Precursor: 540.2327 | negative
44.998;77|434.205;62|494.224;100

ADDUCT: [M+HCOO]-
NEUTRAL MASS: 495.2345
CANDIDATE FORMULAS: C25H32F3N3O4 (0.0 ppm), C31H33N3OS (+0.1 ppm), C21H42N3O4PS2 (-1.9 ppm), C22H41NO7S2 (+4.1 ppm); 111 CHNOPSFCl formulas within 5 ppm
FORMULA: C25H32F3N3O4
RDBE: 10
GROUPS: amide, alcohol, secondary amine, aniline nitrogen, benzene ring, trifluoromethyl
SMILES: CC(Cc1cc2c(c(C(N)=O)c1)N(CCCO)CC2)NCCOc1ccccc1OCC(F)(F)F
NAME: Silodosin
INSTRUMENT: Orbitrap ID-X
COLLISION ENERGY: merged NCE 15/20/60
